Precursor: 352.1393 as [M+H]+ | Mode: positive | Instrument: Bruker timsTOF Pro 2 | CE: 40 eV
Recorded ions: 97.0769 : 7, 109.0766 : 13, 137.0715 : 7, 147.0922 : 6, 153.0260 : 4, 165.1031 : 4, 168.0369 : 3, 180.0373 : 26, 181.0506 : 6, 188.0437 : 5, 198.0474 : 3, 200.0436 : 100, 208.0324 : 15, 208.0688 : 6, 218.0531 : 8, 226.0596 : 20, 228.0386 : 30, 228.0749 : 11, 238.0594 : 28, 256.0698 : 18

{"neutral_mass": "351.1307", "precursor_ion": "C16H17F3N5O+", "formula": "C16H16F3N5O", "rdbe": "10", "groups": "aniline nitrogen, nitrile, pyridine, pyrazole, trifluoromethyl", "smiles": "Cc1nn(C)cc1C1OCCC1Nc1nc(C(F)(F)F)ccc1C#N"}
